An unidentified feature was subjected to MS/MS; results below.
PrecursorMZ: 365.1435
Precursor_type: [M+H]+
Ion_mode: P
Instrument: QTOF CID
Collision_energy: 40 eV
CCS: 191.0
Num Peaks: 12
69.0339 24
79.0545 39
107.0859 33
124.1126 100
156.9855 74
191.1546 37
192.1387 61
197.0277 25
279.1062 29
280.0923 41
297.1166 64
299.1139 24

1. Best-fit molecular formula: C19H22ClFN2O2
2. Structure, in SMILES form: C1CCC12CC(CNC(=O)c1ccc(F)c(Cl)c1)N(C(=O)C1CC1)C2
